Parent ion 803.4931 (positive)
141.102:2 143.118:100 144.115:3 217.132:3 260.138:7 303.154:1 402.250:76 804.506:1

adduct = [2M+H]+
formula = C21H31N5O3
smiles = CN1CCN(C(=O)c2ccc(CNC(=O)N3CCN4CCOCC4C3)cc2)CC1
instrument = Bruker timsTOF Pro 2
collision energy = 20/40/60 eV combined
ccs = 283.4
